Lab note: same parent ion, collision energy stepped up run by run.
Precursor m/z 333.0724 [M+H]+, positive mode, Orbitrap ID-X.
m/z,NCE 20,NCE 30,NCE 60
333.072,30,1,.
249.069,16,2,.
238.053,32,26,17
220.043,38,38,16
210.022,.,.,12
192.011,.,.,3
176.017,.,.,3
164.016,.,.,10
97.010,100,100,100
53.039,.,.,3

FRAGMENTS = 249.069 C12H13N2O2S+, 220.043 C11H10NO2S+, 164.016 C8H6NOS+, 97.010 C5H5S+
FORMULA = C16H16N2O2S2
SMILES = CCn1ccc2sc(C)c(C(=O)NCc3cccs3)c2c1=O
NAME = 5-ETHYL-2-METHYL-4-OXO-N-[(THIOPHEN-2-YL)METHYL]-4H,5H-THIENO[3,2-C]PYRIDINE-3-CARBOXAMIDE
